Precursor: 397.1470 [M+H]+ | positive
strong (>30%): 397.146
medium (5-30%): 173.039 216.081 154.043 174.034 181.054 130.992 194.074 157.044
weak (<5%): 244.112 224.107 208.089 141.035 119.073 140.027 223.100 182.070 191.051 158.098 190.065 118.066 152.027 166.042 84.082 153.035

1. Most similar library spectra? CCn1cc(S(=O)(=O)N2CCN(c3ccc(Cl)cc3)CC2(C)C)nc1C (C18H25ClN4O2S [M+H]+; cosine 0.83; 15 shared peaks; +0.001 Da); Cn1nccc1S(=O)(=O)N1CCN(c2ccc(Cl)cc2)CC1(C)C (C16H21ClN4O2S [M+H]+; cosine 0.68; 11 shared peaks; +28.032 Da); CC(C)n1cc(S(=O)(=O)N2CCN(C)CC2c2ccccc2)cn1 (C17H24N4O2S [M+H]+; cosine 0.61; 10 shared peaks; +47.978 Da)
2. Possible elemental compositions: C15H20N6O7 (+1.0 ppm), C18H25ClN4O2S (+2.6 ppm), C12H21F5N4O5 (-8.8 ppm); 151 CHNOPSFCl formulas within 10 ppm
3. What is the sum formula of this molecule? C18H25ClN4O2S
4. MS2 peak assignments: 208.089 C12H15ClN+; 194.074 C9H12N3S+; 181.054 C7H9N4S+; 154.043 C6H8N3S+; 130.992 C3H3N2O2S+
5. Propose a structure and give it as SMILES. CC(C)n1cnc(S(=O)(=O)N2CCN(c3ccc(Cl)cc3)CC2(C)C)c1
6. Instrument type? Bruker timsTOF Pro 2
7. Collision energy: stepped 20/40/60 eV
8. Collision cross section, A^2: 192.4
